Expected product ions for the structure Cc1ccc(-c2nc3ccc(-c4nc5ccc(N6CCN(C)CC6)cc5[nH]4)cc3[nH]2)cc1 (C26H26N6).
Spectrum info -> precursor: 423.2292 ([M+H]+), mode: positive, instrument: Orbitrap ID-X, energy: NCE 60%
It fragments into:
mass/charge	relative abundance [%]	ion
58.065	50	C3H8N+
70.065	38	C4H8N+
131.060	48
338.142	43	C21H16N5+
352.156	63	C22H18N5+
364.156	42	C23H18N5+
366.172	100	C23H20N5+
423.230	81	C26H27N6+
